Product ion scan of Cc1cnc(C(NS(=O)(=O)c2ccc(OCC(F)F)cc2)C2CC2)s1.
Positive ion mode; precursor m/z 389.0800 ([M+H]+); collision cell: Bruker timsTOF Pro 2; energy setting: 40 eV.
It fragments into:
big peaks: 150.038 [C8H8NS+]; 152.053 [C8H10NS+]
mid-size peaks: 137.030
small peaks: 112.022
